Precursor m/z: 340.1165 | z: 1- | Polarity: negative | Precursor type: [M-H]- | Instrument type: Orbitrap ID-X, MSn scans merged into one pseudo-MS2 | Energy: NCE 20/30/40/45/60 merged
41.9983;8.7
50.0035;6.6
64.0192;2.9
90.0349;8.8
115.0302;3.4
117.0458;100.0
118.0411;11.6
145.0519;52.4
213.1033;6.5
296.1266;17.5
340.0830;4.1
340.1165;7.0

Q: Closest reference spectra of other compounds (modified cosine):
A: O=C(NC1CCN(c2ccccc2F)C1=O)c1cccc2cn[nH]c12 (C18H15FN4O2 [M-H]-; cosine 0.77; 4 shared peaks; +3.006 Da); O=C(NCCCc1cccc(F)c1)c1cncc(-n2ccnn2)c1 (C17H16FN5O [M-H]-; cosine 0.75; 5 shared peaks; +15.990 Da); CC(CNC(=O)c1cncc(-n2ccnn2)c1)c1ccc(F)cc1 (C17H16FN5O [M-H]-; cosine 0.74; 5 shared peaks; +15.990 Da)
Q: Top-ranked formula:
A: C15H15N7O3
Q: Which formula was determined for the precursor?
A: C15H14N7O3-
Q: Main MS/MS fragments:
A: 296.1266 C14H14N7O-, 145.0519 C7H5N4-, 118.0411 C6H4N3-, 90.0349 C6H4N-, 50.0035 C3N-, 41.9983 CNO-
Q: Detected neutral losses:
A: CO2 (carbon dioxide) to 296.1266
Q: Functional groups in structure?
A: carboxylic acid; amide; pyridine; pyrazole
Q: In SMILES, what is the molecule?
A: Cn1cc(C(=O)NCCn2cc(-c3ccc(C(=O)O)cn3)nn2)cn1
